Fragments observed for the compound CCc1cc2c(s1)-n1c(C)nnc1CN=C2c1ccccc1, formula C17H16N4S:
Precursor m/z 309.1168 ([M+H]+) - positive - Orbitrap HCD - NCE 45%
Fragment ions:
138.037 / 4 C7H8NS+; 206.074 / 4 C10H12N3S+; 225.060 / 7 C14H11NS+; 226.068 / 4 C14H12NS+; 239.062 / 3; 241.079 / 3; 251.063 / 4; 253.067 / 3; 255.094 / 100; 261.113 / 5; 266.087 / 3; 268.090 / 4; 280.077 / 33 C15H12N4S+; 309.117 / 6 C17H17N4S+
